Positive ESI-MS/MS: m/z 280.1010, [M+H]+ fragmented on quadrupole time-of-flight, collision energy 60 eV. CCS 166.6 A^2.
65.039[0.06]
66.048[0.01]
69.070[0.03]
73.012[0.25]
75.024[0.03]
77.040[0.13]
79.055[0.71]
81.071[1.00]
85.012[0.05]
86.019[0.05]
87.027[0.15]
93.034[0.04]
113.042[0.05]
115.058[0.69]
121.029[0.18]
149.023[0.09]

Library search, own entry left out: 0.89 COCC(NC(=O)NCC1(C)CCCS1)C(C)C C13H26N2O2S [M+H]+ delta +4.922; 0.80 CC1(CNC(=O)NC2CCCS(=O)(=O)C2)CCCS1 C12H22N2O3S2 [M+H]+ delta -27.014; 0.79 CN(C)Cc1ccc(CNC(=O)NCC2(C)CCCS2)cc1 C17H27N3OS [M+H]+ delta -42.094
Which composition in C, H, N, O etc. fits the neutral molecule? C14H17NO3S
Hallmark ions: 77.040 = phenyl
Best-matching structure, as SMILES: CC1(CNC(=O)c2cccc(C(=O)O)c2)CCCS1
